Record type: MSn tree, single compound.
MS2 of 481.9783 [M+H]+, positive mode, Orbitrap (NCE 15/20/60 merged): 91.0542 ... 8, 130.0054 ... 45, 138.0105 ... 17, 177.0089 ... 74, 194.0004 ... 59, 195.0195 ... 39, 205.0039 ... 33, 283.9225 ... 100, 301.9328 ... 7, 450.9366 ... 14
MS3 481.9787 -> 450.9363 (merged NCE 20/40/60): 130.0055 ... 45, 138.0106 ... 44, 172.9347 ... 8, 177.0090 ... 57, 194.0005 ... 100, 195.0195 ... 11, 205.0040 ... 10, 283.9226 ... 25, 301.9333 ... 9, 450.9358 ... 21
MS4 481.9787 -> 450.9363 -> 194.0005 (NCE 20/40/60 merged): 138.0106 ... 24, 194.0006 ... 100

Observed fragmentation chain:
C18H15BrCl2N5O2+ -(CH5N)-> C17H10BrCl2N4O2+ -(C8H5BrClN3)-> C9H5ClNO2+
Question: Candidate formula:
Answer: C18H14BrCl2N5O2
Question: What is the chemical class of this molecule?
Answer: Pyridines and derivatives / Pyrazolylpyridines
Question: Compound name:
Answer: Chlorantraniliprole
Question: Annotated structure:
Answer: CNC(=O)c1cc(Cl)cc(C)c1NC(=O)c1cc(Br)nn1-c1ncccc1Cl
